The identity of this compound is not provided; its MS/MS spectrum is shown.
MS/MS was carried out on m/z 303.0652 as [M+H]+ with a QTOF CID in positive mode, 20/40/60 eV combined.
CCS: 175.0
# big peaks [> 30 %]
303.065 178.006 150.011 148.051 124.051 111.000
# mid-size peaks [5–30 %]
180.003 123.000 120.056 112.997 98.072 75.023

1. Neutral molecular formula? C14H11ClN4O2
2. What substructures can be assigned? amide; benzene ring; pyrazole; aryl chloride
3. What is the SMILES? Cn1ccc(NC(=O)c2cc(-c3cccc(Cl)c3)no2)n1
